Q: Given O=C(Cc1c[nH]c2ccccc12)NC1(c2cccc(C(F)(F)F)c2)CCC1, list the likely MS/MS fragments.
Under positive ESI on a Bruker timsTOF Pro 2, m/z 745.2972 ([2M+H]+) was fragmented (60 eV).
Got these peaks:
m/z:130.0655 h:999 id:C9H8N+; m/z:158.0603 h:135 id:C10H8NO+; m/z:175.0870 h:378 id:C10H11N2O+; m/z:179.0665 h:22 id:C11H9F2+; m/z:199.0732 h:261 id:C11H10F3+
Ion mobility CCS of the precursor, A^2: 261.2
